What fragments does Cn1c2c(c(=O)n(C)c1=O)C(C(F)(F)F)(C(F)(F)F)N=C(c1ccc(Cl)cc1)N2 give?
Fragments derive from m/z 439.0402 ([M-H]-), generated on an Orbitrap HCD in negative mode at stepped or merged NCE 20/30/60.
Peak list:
Product m/z | Abund
439.038 | 100
68.995 | 90
324.996 | 82
382.017 | 10
92.995 | 8
370.044 | 3
